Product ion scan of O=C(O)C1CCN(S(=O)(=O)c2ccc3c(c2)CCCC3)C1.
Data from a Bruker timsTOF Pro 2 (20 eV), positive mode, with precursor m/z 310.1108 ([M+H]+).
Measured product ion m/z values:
98.0606 [6][C5H8NO+] 131.0861 [22][C10H11+] 195.0485 [41][C10H11O2S+] 212.1443 [40] 264.1060 [41][C14H18NO2S+] 292.1008 [100][C15H18NO3S+] 310.1113 [25][C15H20NO4S+]
Collision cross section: 169.6
